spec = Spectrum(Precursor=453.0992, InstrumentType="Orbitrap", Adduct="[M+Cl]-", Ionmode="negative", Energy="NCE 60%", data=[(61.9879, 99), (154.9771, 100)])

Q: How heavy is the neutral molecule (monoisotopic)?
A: 418.1295
Q: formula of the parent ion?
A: C21H23Cl2N2O5-
Q: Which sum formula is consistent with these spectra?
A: C21H23ClN2O5
Q: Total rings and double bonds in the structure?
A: 11
Q: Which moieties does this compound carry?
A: ester, amide, methoxy, benzene ring, pyridine, aryl chloride
Q: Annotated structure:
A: COC(=O)C(Cc1ccccc1)NC(=O)c1cnc(OC2CCOCC2)c(Cl)c1
